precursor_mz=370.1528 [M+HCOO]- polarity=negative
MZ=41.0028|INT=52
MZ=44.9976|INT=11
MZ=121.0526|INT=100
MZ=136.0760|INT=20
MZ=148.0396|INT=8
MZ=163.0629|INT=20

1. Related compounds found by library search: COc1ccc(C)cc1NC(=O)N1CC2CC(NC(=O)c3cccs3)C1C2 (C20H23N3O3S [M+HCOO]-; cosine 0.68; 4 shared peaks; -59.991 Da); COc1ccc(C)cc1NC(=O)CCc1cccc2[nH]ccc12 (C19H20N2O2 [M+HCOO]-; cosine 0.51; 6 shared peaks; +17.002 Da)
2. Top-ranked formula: C17H19N5O2
3. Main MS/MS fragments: 41.0028 C2HO-
4. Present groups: amide; methoxy; benzene ring; imidazole
5. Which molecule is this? 3-({IMIDAZO[1,2-A]PYRAZIN-3-YL}AMINO)-N-(4-METHOXY-2-METHYLPHENYL)PROPANAMIDE
6. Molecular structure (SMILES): COc1ccc(NC(=O)CCNc2cnc3cnccn23)c(C)c1
7. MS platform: Orbitrap ID-X
8. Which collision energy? NCE 60%
